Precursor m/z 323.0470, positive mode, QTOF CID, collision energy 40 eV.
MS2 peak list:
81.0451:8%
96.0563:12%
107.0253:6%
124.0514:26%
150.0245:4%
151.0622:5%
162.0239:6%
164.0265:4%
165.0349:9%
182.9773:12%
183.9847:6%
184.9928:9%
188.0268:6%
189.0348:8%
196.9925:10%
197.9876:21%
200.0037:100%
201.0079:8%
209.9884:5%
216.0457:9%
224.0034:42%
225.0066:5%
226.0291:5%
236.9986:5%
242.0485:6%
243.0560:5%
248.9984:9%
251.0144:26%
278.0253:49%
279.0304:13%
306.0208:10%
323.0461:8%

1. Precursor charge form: [M+H]+
2. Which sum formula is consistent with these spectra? C14H12Cl2N4O
3. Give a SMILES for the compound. c1(N2CCc3c(Cl)cc(Cl)cc3C2)cncc(C(N)=O)n1
